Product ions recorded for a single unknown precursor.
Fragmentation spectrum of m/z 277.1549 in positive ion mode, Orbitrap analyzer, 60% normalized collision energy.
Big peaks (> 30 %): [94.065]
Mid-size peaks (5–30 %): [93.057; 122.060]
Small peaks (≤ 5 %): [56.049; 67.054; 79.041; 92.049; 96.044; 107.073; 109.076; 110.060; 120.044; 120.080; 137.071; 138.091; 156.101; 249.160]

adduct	[M+H]+
neutral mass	276.1474
precursor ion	C15H21N2O3+
fragments	122.060 C7H8NO+; 94.065 C6H8N+; 93.057 C6H7N+
formula	C15H20N2O3
rdbe	7
groups	carboxylic acid, amide, pyridine, piperidine
smiles	c1(C(=O)N2CCC(CCC(=O)O)CC2)ccnc(C)c1
